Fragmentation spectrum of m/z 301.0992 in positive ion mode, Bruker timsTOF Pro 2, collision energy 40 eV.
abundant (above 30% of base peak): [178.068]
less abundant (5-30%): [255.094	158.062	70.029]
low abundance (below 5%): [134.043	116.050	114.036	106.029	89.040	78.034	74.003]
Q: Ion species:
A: [M+H]+
Q: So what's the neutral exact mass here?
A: 300.0922
Q: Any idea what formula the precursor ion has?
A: C13H15F2N2O4+
Q: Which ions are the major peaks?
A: 255.094 C12H13F2N2O2+; 178.068 C7H10F2NO2+; 158.062 C7H9FNO2+; 70.029 C3H4NO+
Q: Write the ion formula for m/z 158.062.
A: C7H9FNO2+
Q: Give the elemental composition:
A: C13H14F2N2O4
Q: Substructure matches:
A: carboxylic acid; amide; pyridine; morpholine
Q: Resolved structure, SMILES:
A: CC1(C(F)F)CN(C(=O)c2ccc(C(=O)O)nc2)CCO1
